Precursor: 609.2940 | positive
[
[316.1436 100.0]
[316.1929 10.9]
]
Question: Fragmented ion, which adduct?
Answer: [2M+Na]+
Question: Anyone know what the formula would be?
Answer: C18H19N3O
Question: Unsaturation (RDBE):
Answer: 11
Question: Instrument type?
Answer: Bruker timsTOF Pro 2
Question: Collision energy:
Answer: 40 eV
Question: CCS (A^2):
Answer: 221.2
